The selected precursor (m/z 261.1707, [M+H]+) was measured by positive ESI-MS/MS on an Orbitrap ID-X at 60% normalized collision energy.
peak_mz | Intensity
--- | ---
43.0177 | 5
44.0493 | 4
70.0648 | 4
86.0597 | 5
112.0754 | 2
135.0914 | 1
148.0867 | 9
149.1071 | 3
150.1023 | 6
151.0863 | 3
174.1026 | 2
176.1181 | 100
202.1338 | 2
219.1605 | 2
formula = C14H20N4O
smiles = CC(=O)N1CCN(c2ncc3c(n2)CCCC3)CC1
